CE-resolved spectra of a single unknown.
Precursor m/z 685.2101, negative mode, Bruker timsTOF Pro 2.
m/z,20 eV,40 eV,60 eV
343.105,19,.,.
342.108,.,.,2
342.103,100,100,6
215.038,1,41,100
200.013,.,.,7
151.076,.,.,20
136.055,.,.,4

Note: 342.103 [C15H20NO6S-] is the top peak at low CE, replaced by 215.038 [C9H11O4S-] once the energy is high.
1. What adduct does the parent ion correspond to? [2M-H]-
2. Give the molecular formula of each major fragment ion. 342.103 C15H20NO6S-, 215.038 C9H11O4S-, 151.076 C9H11O2-
3. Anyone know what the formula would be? C15H21NO6S
4. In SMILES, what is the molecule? O(C)c1cc(S(=O)(=O)N2CCCCC2C(=O)O)c(C)cc1OC
